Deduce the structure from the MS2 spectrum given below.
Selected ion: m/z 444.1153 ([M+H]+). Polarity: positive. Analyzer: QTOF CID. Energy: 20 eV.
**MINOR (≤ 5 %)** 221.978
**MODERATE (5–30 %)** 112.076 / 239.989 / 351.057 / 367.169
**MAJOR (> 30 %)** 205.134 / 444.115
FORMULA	C22H22ClN3O3S
GROUPS	amide; lactam; thioether; benzene ring; piperidine; aryl chloride
SMILES	O=C(Nc1ccccc1)C1CCCN(C(=O)CC2Sc3ccc(Cl)cc3NC2=O)C1
NAME	1-[2-(6-chloro-3-oxo-3,4-dihydro-2H-1,4-benzothiazin-2-yl)acetyl]-N-phenylpiperidine-3-carboxamide
